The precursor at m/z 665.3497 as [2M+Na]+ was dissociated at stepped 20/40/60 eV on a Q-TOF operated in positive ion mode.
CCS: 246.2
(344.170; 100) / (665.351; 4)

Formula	C15H23N5O3
